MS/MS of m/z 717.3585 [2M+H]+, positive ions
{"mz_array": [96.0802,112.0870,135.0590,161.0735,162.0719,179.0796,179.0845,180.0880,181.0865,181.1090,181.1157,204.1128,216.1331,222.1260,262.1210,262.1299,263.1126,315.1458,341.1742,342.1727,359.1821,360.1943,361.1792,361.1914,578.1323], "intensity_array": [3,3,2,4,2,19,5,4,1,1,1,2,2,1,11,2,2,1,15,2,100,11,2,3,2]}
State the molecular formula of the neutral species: C17H22N6O3
What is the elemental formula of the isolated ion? C34H45N12O6+
Translate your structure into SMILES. CC1Cc2c(C(=O)N3CCN(c4cnn(C)c4)C(=O)C3)n[nH]c2C(C)O1
Which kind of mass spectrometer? Bruker timsTOF Pro 2
Energy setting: 40 eV
CCS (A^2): 261.9
